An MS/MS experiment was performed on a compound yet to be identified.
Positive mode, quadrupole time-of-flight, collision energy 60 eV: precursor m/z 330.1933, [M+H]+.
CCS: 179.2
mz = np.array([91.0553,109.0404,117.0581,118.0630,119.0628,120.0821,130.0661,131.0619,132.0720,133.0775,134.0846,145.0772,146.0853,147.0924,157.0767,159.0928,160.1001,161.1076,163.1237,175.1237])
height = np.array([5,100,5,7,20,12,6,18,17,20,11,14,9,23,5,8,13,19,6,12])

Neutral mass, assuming [M+H]+: 330.1933 - 1.0073 = 329.1860 Da.
Candidates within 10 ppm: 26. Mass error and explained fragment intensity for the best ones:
C15H28N3O3P -2.4 ppm, 85%
C17H23N5O2 +2.6 ppm, 89%
C12H24ClN9 +5.2 ppm, 83%
C14H27N5O2S -7.7 ppm, 80%
C12H21F2N9 -8.4 ppm, 87%
Consensus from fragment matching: C17H23N5O2 (+2.6 ppm error, RDBE 9).
Interpreting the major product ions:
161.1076 C10H13N2+, loss of C7H11N3O2
147.0924 C9H11N2+, loss of C8H13N3O2
133.0775 C8H9N2+, loss of C9H15N3O2
119.0628 C7H7N2+, loss of C10H17N3O2
109.0404 C5H5N2O+, loss of C12H19N3O
The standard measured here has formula C17H23N5O2 and structure c1c(C(=O)N2CCc3c(ncn3CC)C23CCOCC3)cnn1C.
